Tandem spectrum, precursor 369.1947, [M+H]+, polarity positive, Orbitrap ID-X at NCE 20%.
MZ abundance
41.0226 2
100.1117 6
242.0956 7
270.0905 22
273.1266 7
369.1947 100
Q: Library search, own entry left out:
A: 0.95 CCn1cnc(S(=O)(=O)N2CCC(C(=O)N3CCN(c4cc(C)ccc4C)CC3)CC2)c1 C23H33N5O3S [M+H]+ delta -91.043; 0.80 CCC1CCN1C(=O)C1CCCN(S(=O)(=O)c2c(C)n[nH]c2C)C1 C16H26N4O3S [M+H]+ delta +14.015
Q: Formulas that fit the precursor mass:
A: C14H26F2N4O5 (+0.8 ppm), C17H28N4O3S (-2.1 ppm), C10H28N10OS2 (-4.0 ppm), C13H30ClN6O2P (+4.8 ppm); 26 CHNOPSFCl formulas within 5 ppm
Q: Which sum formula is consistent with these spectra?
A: C17H28N4O3S
Q: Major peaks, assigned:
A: 273.1266 C12H21N2O3S+, 270.0905 C11H16N3O3S+, 242.0956 C10H16N3O2S+
Q: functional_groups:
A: amide; sulfonamide; piperidine; imidazole
Q: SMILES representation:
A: CCn1cnc(S(=O)(=O)N2CCC(C(=O)N3CCC(C)CC3)CC2)c1
